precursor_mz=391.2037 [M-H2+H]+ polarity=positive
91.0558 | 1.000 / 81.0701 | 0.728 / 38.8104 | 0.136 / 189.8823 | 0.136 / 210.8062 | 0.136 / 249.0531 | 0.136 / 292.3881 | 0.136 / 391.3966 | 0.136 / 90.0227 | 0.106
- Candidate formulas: C21H32N2O3S (-3.3 ppm), C29H28O (-5.0 ppm), C15H30FN6O3P (+5.0 ppm), C21H30ClFN4 (-5.7 ppm), C16H27F3N6O2 (-6.8 ppm); 63 CHNOPSFCl formulas within 10 ppm
- Which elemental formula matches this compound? C21H32N2O3S
- Signature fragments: 91.0558 = benzyl/tropylium
- Candidate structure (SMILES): O=S1(=O)CCC(O)(CN2CCC3(CCN(Cc4ccccc4)CC3)C2)CC1
- Which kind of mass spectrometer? Bruker timsTOF Pro 2
- Energy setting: 60 eV
- Collision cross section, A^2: 203.2
